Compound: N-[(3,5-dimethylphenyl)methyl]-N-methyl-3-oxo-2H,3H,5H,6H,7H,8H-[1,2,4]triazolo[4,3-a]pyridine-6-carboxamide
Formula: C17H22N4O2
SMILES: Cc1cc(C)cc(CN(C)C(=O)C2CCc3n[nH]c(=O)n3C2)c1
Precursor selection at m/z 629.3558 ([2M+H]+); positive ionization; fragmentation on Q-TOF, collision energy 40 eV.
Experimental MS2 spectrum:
m/z 119.0858 | rel 11 | ion C9H11+
m/z 315.1824 | rel 100 | ion C17H23N4O2+
CCS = 255.7
